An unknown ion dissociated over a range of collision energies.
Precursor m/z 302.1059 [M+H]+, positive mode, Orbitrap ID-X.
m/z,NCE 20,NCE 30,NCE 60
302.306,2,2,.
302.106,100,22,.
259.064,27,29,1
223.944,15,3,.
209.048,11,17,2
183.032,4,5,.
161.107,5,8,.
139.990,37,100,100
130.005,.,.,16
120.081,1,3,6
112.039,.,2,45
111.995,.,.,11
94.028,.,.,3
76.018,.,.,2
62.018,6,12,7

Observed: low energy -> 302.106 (C16H17ClN3O+) base peak; high energy -> 139.990 (C6H3ClNO+) base peak.
1. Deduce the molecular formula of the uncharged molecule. C16H16ClN3O
2. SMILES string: O=C(c1cccnc1Cl)N1CCN(c2ccccc2)CC1
3. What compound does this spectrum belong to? 1-(2-CHLORONICOTINOYL)-4-PHENYLPIPERAZINE
